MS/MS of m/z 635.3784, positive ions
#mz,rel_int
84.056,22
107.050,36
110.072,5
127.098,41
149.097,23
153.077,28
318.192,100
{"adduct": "[2M+H]+", "formula": "C16H23N5O2", "fragments": "318.192 C16H24N5O2+, 153.077 C6H9N4O+, 149.097 C10H13O+, 127.098 C5H11N4+, 107.050 C7H7O+", "smiles": "CC(C)Oc1ccc(CNC(=O)NC(C)c2nncn2C)cc1", "instrument": "Bruker timsTOF Pro 2", "collision_energy": "20/40/60 eV combined", "ccs": "245.7"}
